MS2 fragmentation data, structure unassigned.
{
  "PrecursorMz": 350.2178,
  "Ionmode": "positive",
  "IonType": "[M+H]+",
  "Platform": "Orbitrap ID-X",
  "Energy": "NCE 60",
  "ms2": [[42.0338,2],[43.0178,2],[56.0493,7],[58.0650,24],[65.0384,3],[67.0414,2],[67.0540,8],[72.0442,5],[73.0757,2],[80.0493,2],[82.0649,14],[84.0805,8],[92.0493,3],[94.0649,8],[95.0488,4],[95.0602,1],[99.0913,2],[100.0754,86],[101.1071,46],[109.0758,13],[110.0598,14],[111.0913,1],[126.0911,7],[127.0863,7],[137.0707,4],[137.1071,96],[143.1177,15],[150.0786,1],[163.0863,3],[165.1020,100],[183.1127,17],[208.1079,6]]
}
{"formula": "C17H27N5O3", "groups": "amide, urea", "smiles": "CCc1n[nH]c(=O)c(CNC(=O)N2CCCN(C(C)=O)CC2)c1CC"}
